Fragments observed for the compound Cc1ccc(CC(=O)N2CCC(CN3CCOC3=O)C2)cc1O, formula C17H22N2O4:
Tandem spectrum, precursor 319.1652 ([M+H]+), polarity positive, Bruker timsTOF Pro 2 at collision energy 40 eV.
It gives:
171.113 (99, C8H15N2O2+), 154.086 (9, C8H12NO2+), 142.087 (18, C7H12NO2+), 121.065 (100, C8H9O+), 103.055 (4, C8H7+), 100.040 (13, C4H6NO2+), 98.097 (3, C6H12N+), 91.055 (4, C7H7+), 88.040 (3, C3H6NO2+), 84.081 (10, C5H10N+), 82.066 (7, C5H8N+), 77.039 (5, C6H5+)
CCS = 175.3
